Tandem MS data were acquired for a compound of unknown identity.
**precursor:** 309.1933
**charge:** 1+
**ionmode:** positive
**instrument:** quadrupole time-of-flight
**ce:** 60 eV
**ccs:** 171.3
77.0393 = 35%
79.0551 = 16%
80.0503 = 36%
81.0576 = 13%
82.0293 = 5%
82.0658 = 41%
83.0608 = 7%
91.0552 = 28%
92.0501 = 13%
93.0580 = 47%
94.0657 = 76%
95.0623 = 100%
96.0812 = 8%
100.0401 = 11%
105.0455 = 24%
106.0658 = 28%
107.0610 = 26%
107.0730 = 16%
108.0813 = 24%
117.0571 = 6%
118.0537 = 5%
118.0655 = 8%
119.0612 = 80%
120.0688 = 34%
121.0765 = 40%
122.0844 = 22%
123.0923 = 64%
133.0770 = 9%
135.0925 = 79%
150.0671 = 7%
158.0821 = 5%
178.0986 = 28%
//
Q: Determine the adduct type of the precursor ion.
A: [M+H]+
Q: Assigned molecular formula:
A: C15H24N4O3
Q: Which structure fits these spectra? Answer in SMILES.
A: COC1CC(CO)N(C(=O)NCc2c(C3CC3)cnn2C)C1
